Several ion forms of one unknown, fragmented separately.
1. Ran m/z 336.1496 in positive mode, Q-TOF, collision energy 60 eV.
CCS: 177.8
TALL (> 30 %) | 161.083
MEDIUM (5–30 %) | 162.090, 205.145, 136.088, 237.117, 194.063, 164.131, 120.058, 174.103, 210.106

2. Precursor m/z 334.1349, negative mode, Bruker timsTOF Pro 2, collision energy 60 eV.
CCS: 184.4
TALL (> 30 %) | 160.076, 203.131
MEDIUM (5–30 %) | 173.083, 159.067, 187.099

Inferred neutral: 335.1423 from 336.1496 as [M+H]+; 335.1422 from 334.1349 as [M-H]-
Formula: C15H21N5O2S
Fragments: from the [M+H]+ precursor, 237.117 C11H17N4S+, 205.145 C11H17N4+, 174.103 C10H12N3+, 161.083 C8H9N4+
Smiles: CCCCc1c(C)nc2nc(SCC3CNC(=O)O3)nn2c1C
